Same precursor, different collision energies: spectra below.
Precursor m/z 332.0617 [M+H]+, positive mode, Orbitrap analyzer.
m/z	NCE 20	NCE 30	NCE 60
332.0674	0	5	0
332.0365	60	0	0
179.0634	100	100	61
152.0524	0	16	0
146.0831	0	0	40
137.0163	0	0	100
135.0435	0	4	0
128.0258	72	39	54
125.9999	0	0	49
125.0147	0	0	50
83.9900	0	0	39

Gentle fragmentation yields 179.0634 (C9H11N2S+) as the main ion, while stronger fragmentation makes 137.0163 (C6H5N2S+) the main ion.
Fragment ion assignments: 179.0634 C9H11N2S+; 152.0524 C8H10NS+; 137.0163 C6H5N2S+; 128.0258 C6H7ClN+; 125.0147 C7H6Cl+. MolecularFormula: C16H14ClN3OS. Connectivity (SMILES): c1ccc(Cl)cc1NC(=O)Nc1sc2c(c1C#N)CCCC2.
